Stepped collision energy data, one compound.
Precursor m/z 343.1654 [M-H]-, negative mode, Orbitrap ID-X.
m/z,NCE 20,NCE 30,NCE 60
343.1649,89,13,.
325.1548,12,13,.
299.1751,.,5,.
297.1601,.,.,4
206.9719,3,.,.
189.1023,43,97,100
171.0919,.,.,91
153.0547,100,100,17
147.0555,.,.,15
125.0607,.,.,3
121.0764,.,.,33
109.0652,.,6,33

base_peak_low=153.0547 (C8H9O3-); base_peak_high=189.1023 (C11H13N2O-)
Formula: C19H24N2O4
Smiles: Cc1c(NC(=O)C2CC2)cccc1NC(=O)C1CCCCC1C(=O)O
